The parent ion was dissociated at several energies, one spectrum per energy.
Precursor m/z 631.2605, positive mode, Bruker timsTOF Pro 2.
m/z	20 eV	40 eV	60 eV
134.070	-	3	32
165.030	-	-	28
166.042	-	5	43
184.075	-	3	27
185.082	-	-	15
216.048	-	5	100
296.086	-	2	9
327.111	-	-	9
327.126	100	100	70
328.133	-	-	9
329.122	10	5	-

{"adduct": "[2M+Na]+", "fragments": "327.126 C15H20N4NaOS+; 166.042 C5H9N3NaS+; 134.070 C5H9N3Na+", "formula": "C15H20N4OS", "smiles": "C(Cc1ccccc1)(Sc1nnc(C)n1CC)C(=O)NC"}
